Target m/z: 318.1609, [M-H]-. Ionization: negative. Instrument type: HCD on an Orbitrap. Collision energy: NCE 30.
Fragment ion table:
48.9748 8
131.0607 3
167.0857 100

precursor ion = C20H20N3O-
formula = C20H21N3O
groups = amide; benzene ring; imidazole
smiles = c1(C(C(=O)NCCCn2ccnc2)c2ccccc2)ccccc1
name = N-[3-(1H-imidazol-1-yl)propyl]-2,2-diphenylacetamide
